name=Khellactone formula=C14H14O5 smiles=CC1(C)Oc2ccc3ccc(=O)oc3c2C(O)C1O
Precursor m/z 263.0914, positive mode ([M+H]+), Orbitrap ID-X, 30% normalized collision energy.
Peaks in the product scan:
43.0177 = 0.040 <C2H3O+>
59.0489 = 0.108 <C3H7O+>
175.0392 = 0.074 <C10H7O3+>
187.0391 = 0.098 <C11H7O3+>
191.0340 = 0.062 <C10H7O4+>
203.0704 = 1.000 <C12H11O3+>
245.0813 = 0.047 <C14H13O4+>
